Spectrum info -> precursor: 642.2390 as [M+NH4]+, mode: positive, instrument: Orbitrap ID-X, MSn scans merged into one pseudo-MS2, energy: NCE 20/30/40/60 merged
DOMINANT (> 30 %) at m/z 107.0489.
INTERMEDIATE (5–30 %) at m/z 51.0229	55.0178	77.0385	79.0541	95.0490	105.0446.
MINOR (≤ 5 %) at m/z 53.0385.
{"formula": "C29H36O15", "smiles": "COc1cc(C=CC(=O)OCc2ccc(OC3OC(CO)C(O)C(O)C3O)cc2)ccc1OC1OC(CO)C(O)C(O)C1O", "name": "Bletilloside A"}
